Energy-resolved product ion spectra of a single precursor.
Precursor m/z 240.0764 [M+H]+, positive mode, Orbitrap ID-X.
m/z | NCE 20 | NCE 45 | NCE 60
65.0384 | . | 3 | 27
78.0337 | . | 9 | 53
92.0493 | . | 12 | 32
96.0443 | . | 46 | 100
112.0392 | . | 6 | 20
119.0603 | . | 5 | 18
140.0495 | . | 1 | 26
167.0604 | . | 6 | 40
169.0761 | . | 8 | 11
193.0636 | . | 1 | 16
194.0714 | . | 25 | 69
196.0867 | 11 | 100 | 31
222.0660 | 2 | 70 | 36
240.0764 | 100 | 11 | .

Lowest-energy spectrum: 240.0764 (C13H10N3O2+) on top. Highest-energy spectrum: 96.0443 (C5H6NO+) on top.
Molecular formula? C13H9N3O2. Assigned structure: O=C(O)c1cccnc1-n1cnc2ccccc21.
